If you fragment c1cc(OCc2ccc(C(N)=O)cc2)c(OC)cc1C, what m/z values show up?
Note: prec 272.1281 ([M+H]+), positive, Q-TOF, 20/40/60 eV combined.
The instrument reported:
M/Z          Height       assignment
77.0391      16           C6H5+
91.0550      25           C7H7+
106.0658     16           C7H8N+
108.0573     24           C7H8O+
123.0811     19           C8H11O+
134.0606     15           C8H8NO+
151.0763     100          C9H11O2+
272.1278     40           C16H18NO3+
